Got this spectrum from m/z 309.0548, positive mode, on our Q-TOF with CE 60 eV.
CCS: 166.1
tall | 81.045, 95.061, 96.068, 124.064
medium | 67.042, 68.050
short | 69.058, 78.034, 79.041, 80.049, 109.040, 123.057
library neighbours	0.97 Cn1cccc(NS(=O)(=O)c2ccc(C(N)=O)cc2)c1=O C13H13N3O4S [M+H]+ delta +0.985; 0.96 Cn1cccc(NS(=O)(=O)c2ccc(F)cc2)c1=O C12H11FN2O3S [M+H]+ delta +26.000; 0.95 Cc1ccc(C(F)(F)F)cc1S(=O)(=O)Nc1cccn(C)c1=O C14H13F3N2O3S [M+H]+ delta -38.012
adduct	[M+H]+
neutral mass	308.0467
formula	C13H12N2O5S
precursor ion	C13H13N2O5S+
fragments	124.064 C6H8N2O+; 96.068 C5H8N2+; 95.061 C5H7N2+; 81.045 C4H5N2+; 68.050 C4H6N+
groups	carboxylic acid; sulfonamide; benzene ring; pyridine
smiles	Cn1cccc(NS(=O)(=O)c2ccc(C(=O)O)cc2)c1=O
name	4-[(1-methyl-2-oxo-1,2-dihydropyridin-3-yl)sulfamoyl]benzoic acid
